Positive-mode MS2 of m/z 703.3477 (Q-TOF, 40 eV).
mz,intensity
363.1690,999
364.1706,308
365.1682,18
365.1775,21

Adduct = [2M+Na]+
Formula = C20H24N2O3
Fragments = 363.1690 C20H24N2NaO3+
Rdbe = 10
